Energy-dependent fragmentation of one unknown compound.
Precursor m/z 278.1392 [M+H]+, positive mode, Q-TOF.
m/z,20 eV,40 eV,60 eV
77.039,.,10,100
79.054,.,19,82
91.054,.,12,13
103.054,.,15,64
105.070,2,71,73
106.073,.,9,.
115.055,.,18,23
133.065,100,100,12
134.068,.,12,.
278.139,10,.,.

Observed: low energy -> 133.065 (C9H9O+) base peak; high energy -> 77.039 (C6H5+) base peak.
1. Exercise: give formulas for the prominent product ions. 133.065 C9H9O+, 115.055 C9H7+, 105.070 C8H9+, 103.054 C8H7+, 91.054 C7H7+, 79.054 C6H7+, 77.039 C6H5+
2. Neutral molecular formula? C15H19NO4
3. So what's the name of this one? 1-(2-ethylbenzoyl)-3-methoxypyrrolidine-3-carboxylic acid
4. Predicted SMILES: CCc1ccccc1C(=O)N1CCC(OC)(C(=O)O)C1
